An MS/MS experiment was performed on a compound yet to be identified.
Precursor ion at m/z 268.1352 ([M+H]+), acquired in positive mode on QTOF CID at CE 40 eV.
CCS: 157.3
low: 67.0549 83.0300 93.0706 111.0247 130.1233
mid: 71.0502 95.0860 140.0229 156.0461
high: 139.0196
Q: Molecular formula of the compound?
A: C14H18FNO3
Q: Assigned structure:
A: CC(CC1CCCO1)NC(=O)c1c(O)cccc1F
